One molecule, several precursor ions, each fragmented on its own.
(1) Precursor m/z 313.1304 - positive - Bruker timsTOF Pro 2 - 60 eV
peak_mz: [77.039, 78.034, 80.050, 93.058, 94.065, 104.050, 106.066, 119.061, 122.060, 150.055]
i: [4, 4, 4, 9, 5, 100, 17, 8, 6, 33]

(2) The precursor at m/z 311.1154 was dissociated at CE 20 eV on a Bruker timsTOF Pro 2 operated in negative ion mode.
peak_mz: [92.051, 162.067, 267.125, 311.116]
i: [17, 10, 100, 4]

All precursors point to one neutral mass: 312.1231 from 313.1304 as [M+H]+, 312.1227 from 311.1154 as [M-H]-.
Elemental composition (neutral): C16H16N4O3
Q: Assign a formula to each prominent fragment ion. from the [M+H]+ precursor, 150.055 C8H8NO2+, 119.061 C7H7N2+, 106.066 C7H8N+, 104.050 C7H6N+, 93.058 C6H7N+
Give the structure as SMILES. O=C(NC(Cc1ccncc1)C(=O)O)c1ccnc(C2CC2)n1
